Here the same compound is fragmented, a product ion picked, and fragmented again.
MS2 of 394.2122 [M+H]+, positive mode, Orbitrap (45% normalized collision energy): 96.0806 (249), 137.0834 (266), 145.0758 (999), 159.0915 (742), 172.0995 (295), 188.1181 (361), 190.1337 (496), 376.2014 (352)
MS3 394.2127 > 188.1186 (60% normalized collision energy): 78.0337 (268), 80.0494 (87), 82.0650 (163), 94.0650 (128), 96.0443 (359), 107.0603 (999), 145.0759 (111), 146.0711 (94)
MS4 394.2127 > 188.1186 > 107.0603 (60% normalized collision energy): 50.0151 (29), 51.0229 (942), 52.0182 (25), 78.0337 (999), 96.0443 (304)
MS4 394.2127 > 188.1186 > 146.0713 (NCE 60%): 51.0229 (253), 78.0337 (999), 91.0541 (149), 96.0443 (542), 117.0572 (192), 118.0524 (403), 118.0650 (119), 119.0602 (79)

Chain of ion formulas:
C23H28N3O3+ -(C12H14O3)-> C11H14N3+ -(C5H7N)-> C6H7N2+
C23H28N3O3+ -(C12H14O3)-> C11H14N3+ -(C3H6)-> C8H8N3+
Question: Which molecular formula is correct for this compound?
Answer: C23H27N3O3
Question: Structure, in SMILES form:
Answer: c1cccc(N2CC3CCN(C(=O)COc4cccc5c4OC(C)(C)C5)C3C2)n1
